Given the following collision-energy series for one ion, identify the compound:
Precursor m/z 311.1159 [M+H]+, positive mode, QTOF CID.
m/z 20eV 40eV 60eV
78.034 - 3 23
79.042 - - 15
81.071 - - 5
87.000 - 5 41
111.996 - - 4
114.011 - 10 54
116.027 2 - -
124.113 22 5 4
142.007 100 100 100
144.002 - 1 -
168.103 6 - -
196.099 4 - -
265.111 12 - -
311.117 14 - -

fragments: 265.111 C14H18ClN2O+, 142.007 C6H5ClNO+, 124.113 C8H14N+, 114.011 C5H5ClN+, 79.042 C5H5N+, 78.034 C5H4N+
formula: C15H19ClN2O3
smiles: Cn1cc(Cl)cc1C(=O)N1C(C(=O)O)CC2CCCCC21
